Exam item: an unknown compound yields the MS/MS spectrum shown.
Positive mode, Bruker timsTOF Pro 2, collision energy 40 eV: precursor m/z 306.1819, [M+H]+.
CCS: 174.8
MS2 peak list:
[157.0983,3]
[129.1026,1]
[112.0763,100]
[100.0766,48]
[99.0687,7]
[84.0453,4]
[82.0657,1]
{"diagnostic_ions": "100.0766 = methylene-morpholinium", "formula": "C16H23N3O3", "rdbe": "7", "smiles": "O=C(CN1CCOC(C)C1C(N)=O)Nc1cccc(CC)c1"}
